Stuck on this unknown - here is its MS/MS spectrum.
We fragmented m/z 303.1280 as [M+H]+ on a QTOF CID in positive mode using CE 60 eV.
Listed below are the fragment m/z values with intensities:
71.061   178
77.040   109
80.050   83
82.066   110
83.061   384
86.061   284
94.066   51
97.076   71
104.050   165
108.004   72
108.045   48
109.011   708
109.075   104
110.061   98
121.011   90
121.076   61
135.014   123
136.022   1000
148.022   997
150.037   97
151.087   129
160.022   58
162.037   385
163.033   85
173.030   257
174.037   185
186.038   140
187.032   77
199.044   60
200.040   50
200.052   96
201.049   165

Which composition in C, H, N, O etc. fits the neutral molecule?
C15H18N4OS
Putative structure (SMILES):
O=C1CC2(CNC2)N(Cc2nc3ccccc3s2)CCN1
